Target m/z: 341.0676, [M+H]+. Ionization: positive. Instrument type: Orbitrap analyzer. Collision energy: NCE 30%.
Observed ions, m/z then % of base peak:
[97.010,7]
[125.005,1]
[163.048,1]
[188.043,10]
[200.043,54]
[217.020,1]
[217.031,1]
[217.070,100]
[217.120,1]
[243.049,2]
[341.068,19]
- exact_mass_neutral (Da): 340.0606
- What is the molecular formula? C14H11F3N4OS
- Which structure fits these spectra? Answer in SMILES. O=C(Cc1ccsc1)NCc1nnc2cc(C(F)(F)F)ccn12
